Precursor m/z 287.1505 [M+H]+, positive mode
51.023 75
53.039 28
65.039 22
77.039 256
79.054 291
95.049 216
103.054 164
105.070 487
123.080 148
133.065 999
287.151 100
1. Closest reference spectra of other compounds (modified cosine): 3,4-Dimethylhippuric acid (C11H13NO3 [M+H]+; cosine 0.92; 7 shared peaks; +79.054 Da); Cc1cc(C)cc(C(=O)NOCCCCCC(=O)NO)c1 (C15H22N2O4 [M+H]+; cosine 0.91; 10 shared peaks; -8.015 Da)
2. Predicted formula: C15H18N4O2
3. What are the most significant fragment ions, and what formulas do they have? 133.065 C9H9O+; 105.070 C8H9+; 77.039 C6H5+
4. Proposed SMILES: n1nc(CO)cn1C1CN(C(=O)c2cc(C)ccc2C)C1
5. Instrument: Orbitrap ID-X, MSn scans merged into one pseudo-MS2
6. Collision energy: stepped or merged NCE 15/20/40/60
